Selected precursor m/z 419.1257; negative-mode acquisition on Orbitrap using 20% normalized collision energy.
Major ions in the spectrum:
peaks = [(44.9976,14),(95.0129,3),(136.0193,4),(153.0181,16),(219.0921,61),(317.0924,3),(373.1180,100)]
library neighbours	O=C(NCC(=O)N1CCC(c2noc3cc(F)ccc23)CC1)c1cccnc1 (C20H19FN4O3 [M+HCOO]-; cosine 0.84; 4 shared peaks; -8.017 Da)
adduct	[M+HCOO]-
formula	C19H19FN2O5
smiles	O=c1cc(CO)oc(CN2CCC(c3noc4cc(F)ccc34)CC2)c1O
